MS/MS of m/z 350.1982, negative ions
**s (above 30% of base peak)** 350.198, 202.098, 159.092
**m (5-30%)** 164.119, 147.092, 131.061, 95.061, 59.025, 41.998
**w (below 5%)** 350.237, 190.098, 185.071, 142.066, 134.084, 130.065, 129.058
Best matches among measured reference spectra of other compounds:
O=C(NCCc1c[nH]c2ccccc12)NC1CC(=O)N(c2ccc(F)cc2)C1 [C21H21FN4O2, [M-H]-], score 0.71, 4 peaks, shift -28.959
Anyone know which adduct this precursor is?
[M-H]-
What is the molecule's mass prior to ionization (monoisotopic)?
351.2059
Candidate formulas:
C16H30FNO6 (-0.7 ppm), C12H26F5N5O (-0.8 ppm), C20H25N5O (-1.2 ppm), C15H25F4N5 (+2.5 ppm); 11 CHNOPSFCl formulas within 5 ppm
Which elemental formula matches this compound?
C20H25N5O
Top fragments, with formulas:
202.098 C11H12N3O-, 159.092 C10H11N2-, 147.092 C9H11N2-, 59.025 CH3N2O-, 41.998 CNO-
rdbe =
11
Functional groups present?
urea; benzene ring; indole; pyrrolidine; pyrazole
Proposed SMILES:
Cc1n[nH]c(C)c1C1CCCN1C(=O)NCCc1c[nH]c2ccccc12
Instrument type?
Orbitrap ID-X
Which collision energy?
merged NCE 20/30/60
